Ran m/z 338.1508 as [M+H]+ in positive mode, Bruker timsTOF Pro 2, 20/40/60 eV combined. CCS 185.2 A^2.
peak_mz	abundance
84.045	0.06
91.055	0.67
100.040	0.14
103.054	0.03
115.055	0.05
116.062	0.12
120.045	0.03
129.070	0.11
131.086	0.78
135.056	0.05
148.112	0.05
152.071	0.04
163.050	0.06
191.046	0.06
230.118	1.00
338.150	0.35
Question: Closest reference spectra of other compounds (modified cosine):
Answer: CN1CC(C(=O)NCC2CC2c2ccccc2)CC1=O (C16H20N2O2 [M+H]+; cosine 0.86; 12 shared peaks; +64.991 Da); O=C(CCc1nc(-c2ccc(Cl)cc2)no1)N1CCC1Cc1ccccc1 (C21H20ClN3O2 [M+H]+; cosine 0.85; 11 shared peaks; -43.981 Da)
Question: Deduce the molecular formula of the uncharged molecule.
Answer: C19H19N3O3
Question: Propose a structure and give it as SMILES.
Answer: O=C(CCc1nc(-c2ccoc2)no1)N1CCC(c2ccccc2)C1
